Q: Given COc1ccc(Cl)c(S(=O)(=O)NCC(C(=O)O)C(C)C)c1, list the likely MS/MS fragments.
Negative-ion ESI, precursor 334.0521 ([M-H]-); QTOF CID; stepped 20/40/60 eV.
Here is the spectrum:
77.966(16) 105.023(6) 121.017(4) 140.999(14) 156.023(12) 168.984(4) 204.961(5) 219.984(100) 334.053(19)
